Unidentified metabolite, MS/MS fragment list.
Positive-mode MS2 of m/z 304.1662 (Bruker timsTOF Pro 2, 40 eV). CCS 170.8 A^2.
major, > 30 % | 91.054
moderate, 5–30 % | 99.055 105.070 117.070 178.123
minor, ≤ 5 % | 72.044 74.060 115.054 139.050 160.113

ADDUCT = [M+H]+
FORMULA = C16H21N3O3
SMILES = OCC(Cc1ccccc1)N(C)CC(=O)Nc1cc(C)on1
